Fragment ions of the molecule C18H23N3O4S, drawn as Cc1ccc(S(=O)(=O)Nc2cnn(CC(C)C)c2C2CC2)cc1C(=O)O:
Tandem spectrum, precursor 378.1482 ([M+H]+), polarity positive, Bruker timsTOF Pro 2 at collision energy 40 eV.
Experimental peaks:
+++ (30-100%) at m/z 95.0613	122.0723 [C6H8N3+]	123.0796	136.0881 [C7H10N3+]	183.0117 [C8H7O3S+]	304.0757 [C14H14N3O3S+].
++ (5-30%) at m/z 105.0454 [C6H5N2+]	107.0485 [C7H7O+]	108.0564	178.1352 [C10H16N3+]	248.0502 [C11H10N3O2S+]	322.0861 [C14H16N3O4S+].
Ion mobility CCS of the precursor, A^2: 186.0
